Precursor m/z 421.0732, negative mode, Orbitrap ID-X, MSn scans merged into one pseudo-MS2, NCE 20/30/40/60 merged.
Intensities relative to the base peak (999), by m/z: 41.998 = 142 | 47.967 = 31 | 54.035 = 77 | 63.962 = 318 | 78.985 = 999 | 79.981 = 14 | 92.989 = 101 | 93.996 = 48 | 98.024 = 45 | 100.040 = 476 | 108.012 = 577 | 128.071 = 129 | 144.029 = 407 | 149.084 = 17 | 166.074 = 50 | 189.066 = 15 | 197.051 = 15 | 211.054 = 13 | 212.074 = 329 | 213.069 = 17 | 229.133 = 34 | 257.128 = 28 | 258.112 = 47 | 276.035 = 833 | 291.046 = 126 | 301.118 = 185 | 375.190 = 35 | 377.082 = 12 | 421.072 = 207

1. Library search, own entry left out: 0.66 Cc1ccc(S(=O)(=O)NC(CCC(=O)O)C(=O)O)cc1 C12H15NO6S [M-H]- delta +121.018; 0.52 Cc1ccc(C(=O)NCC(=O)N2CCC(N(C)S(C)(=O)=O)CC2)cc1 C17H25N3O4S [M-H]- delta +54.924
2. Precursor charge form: [M-H]-
3. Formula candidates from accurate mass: C27H18OS2 (+1.3 ppm), C18H22Cl2F2N2OS (+1.6 ppm), C15H22N2O8S2 (-3.0 ppm), C12H22F3N4O3PS2 (-4.3 ppm); 145 CHNOPSFCl formulas within 5 ppm
4. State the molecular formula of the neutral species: C15H22N2O8S2
5. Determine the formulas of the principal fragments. 108.012 C2H6NO2S-, 100.040 C4H6NO2-, 78.985 CH3O2S-
6. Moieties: carboxylic acid, aniline nitrogen, sulfonamide, benzene ring
7. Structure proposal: Cc1ccc(S(=O)(=O)NC(CCC(=O)O)C(=O)O)c(C)c1N(C)S(C)(=O)=O
